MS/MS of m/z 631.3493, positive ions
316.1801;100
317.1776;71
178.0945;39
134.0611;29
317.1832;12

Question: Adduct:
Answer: [2M+H]+
Question: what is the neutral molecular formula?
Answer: C16H21N5O2
Question: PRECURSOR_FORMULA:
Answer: C32H43N10O4+
Question: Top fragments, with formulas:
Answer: 134.0611 C8H8NO+
Question: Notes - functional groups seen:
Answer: amide, pyridine, morpholine
Question: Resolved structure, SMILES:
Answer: n1cn(CC)c(C2CN(C(=O)c3ccncc3CC)CCO2)n1
Question: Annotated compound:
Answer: 2-(4-ethyl-4H-1,2,4-triazol-3-yl)-4-(3-ethylpyridine-4-carbonyl)morpholine
Question: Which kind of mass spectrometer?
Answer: Bruker timsTOF Pro 2
Question: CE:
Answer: 60 eV
Question: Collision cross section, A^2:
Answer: 236.3
